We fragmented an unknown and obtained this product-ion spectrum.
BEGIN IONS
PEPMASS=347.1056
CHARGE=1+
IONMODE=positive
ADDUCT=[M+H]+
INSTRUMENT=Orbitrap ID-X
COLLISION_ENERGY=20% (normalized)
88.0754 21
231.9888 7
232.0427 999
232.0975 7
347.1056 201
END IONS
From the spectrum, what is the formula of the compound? C17H18N2O4S
Structure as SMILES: CC(C(=O)N1CCOCC1)N1c2cccc3cccc(c23)S1(=O)=O
